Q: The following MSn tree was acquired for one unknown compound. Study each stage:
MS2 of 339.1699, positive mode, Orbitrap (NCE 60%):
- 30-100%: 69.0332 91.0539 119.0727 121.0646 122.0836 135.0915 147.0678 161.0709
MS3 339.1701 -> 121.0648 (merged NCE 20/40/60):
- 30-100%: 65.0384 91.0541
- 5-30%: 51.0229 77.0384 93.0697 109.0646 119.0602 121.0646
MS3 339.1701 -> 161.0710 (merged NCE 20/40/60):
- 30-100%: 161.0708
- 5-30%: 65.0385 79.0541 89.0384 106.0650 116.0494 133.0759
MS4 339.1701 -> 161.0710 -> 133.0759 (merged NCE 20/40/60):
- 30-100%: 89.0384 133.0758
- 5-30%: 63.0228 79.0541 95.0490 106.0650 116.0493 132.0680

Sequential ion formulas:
C20H23N2O3+ -(C12H14N2O2)-> C8H9O+
C20H23N2O3+ -(C11H14O2)-> C9H9N2O+ -(CO)-> C8H9N2+
1. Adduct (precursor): [M+H]+
2. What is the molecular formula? C20H22N2O3
3. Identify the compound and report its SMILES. c1(NC(=O)COc2ccccc2C)ccc(C)c(NC(=O)C2CC2)c1
